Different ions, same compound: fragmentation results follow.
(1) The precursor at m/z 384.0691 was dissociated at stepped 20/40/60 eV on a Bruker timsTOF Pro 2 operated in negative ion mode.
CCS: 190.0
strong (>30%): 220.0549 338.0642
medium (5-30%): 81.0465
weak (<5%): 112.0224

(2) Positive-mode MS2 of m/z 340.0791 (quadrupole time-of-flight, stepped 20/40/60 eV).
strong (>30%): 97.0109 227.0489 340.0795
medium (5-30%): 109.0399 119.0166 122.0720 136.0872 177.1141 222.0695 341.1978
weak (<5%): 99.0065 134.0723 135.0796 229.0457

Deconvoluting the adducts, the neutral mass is 339.0709 from 384.0691 as [M+HCOO]-, 339.0718 from 340.0791 as [M+H]+.
FORMULA	C14H17N3O3S2
FRAGMENTS	from the [M+HCOO]- precursor, 338.0642 C14H16N3O3S2-; 220.0549 C10H10N3OS-; 81.0465 C4H5N2-
SMILES	Cc1c(C(=O)NCc2ccsc2)cnn1C1CCS(=O)(=O)C1
